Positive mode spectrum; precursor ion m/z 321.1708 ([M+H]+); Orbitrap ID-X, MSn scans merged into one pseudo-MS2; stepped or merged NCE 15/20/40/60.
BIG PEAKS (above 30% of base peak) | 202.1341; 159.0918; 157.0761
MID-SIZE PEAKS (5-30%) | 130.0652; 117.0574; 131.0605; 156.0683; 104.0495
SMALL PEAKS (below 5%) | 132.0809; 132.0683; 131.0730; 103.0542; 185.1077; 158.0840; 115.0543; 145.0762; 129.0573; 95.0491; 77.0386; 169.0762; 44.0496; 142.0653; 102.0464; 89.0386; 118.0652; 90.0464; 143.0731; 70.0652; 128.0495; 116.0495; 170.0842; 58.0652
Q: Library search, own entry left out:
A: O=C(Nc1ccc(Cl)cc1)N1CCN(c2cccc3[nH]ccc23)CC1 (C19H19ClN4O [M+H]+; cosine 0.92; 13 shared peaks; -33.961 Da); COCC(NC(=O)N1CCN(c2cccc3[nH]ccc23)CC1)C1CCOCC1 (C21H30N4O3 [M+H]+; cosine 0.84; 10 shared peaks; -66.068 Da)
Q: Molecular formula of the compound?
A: C19H20N4O
Q: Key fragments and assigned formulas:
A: 202.1341 C12H16N3+, 159.0918 C10H11N2+, 157.0761 C10H9N2+
Q: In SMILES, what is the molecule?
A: O=C(Nc1ccccc1)N1CCN(c2cccc3[nH]ccc23)CC1
Q: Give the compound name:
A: iGOT1-01
